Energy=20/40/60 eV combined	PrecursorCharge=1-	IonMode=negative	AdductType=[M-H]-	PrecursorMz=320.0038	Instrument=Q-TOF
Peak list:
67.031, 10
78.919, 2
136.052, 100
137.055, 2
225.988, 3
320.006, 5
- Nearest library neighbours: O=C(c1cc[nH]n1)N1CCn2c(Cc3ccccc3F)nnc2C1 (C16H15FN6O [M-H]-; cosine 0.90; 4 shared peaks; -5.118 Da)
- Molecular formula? C13H12BrN3O2
- The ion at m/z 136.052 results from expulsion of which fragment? C7H5BrO
- Marker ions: 78.919 = bromide
- Contained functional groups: amide, benzene ring, imidazole, aryl bromide
- Please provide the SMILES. O=C(c1cnc[nH]1)N1CCOc2ccc(Br)cc2C1
